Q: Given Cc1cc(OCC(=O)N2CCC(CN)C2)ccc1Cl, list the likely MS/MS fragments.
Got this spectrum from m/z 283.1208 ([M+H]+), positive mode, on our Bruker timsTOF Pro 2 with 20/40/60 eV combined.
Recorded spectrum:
**big peaks (30-100%)** 283.121
**mid-size peaks (5-30%)** 265.110, 155.027, 125.085, 125.016, 112.076, 84.081, 83.073, 82.066
**small peaks (0-5%)** 238.100, 142.112, 141.103, 101.108, 99.000, 91.055, 89.039, 70.066, 68.050
CCS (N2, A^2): 236.0
